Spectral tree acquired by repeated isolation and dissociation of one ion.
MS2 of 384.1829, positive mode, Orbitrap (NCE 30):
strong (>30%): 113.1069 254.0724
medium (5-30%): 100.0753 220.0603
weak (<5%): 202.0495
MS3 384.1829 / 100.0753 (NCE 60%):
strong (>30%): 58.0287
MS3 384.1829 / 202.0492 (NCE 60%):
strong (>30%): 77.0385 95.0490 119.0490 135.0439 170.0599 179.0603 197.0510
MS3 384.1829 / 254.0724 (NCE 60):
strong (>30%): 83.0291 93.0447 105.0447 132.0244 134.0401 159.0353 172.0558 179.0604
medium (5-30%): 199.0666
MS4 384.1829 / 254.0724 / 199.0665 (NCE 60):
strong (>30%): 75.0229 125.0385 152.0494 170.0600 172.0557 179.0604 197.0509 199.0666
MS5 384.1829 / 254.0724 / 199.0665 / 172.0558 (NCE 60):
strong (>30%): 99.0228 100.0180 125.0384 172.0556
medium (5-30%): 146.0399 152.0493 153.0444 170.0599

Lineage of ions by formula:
C20H23FN5O2+, minus C15H13FN4O gives C5H10NO+
C20H23FN5O2+, minus C6H14N2O gives C14H9FN3O+, minus C2HNO gives C12H8FN2+, minus CHN gives C11H7FN+
ADDUCT: [M+H]+
FORMULA: C20H22FN5O2
SMILES: CNC(=O)CCCN(C)C(=O)c1cnn(-c2ccccc2F)c1-n1cccc1
